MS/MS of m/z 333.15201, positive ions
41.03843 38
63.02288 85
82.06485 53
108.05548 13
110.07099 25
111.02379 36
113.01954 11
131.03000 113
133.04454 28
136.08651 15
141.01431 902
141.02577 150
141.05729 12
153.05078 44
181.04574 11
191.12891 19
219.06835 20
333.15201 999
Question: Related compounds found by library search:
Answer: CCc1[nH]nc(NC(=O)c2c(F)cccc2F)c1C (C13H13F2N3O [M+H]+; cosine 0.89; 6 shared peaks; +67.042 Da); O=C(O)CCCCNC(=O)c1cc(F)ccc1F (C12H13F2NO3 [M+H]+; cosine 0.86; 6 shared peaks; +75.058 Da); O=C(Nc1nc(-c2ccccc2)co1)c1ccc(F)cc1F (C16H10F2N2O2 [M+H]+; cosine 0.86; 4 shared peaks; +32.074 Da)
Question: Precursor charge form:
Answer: [M+H]+
Question: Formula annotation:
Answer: C17H18F2N4O
Question: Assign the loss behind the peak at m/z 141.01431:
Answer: C10H16N4
Question: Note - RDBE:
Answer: 10
Question: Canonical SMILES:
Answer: O=C(c1cc(F)cc(F)c1)N1CCC(c2nncn2C2CC2)CC1
Question: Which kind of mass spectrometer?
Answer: Orbitrap ID-X, MSn scans merged into one pseudo-MS2
Question: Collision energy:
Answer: stepped or merged NCE 15/20/40/45/60
